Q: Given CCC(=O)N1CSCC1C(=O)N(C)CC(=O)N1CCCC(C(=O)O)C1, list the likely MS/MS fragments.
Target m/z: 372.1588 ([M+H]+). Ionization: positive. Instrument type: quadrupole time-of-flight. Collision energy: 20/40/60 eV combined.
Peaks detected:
intense, above 30% of base peak: 88.022; 172.043; 243.080 | moderate, 5-30%: 130.086; 144.048; 201.124 | faint, below 5%: 90.018; 245.078
Collision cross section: 183.5
